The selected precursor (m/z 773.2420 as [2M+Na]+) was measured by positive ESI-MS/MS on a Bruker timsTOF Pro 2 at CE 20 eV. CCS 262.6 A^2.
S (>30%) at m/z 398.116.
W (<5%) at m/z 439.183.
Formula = C18H21N3O4S
Rdbe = 10
